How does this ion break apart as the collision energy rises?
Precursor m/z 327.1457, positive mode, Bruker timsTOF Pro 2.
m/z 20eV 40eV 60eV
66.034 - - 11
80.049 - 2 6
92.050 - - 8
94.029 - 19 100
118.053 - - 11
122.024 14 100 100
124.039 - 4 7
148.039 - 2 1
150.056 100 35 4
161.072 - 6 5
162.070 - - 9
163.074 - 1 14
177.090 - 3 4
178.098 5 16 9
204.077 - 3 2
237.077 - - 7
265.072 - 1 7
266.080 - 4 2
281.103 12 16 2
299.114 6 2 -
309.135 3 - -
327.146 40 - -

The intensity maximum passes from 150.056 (C8H8NO2+) at low energy to 122.024 (C6H4NO2+) at high energy.
1. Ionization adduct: [M+H]+
2. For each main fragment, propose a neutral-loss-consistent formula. 281.103 C15H13N4O2+, 178.098 C9H12N3O+, 150.056 C8H8NO2+, 122.024 C6H4NO2+, 118.053 C7H6N2+, 94.029 C5H4NO+, 66.034 C4H4N+
3. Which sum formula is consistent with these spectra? C17H18N4O3
4. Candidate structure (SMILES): C(=O)(Nc1ccc2c(c1)n(C)c(=O)n2C)c1cccnc1OCC
